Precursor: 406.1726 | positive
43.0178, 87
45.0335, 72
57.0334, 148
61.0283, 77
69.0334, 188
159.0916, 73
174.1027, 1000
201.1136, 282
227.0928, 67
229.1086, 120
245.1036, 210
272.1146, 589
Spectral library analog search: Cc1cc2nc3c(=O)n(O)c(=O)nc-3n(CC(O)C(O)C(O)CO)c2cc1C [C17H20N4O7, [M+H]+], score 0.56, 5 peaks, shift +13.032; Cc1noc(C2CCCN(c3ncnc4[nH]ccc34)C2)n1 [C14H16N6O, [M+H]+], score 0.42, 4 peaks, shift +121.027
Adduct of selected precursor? [M+H]+
Formula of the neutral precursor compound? C18H23N5O6
For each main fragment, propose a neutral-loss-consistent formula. 272.1146 C13H14N5O2+, 245.1036 C12H13N4O2+, 69.0334 C4H5O+
Does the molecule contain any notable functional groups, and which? alcohol, aniline nitrogen, benzene ring, pyrimidine
Structure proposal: Cc1cc2nc3c(=O)[nH]c(=O)nc-3n(CC(O)C(O)C(O)CO)c2cc1N(C)C
Assigned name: Roseoflavin
Reported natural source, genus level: Streptomyces
Instrument: Orbitrap ID-X
CE: NCE 60
